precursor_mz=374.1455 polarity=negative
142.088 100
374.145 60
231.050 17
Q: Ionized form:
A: [M-H]-
Q: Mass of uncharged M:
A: 375.1518
Q: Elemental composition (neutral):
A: C15H20F3N5O3
Q: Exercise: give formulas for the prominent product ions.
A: 231.050 C8H6F3N4O-; 142.088 C7H12NO2-
Q: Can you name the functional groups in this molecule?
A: carboxylic acid; urea; piperidine; pyrimidine; trifluoromethyl
Q: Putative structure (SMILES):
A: CC1CC(C(=O)O)CN(C(=O)NCCNc2nccc(C(F)(F)F)n2)C1
Q: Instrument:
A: Bruker timsTOF Pro 2
Q: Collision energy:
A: 20 eV
Q: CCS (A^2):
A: 184.1
